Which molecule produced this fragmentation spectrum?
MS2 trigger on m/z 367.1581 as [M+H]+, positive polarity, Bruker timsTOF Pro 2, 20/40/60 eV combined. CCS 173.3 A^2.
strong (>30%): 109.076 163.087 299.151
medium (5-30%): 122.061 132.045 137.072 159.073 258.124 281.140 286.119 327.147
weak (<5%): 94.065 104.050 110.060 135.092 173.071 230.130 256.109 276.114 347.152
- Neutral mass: 366.1503
- What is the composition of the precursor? C17H21F2N4O3+
- Which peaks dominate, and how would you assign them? 286.119 C15H16N3O3+, 159.073 C7H9F2N2+, 109.076 C6H9N2+
- m/z 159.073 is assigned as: C7H9F2N2+
- Determine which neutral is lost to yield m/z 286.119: C2H5F2N
- Formula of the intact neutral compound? C17H20F2N4O3
- RDBE: 9
- Annotated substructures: amide; benzene ring; pyrazole
- Please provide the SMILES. CNC(=O)COc1cccc(NC(=O)Cc2c(C)nn(C(F)F)c2C)c1
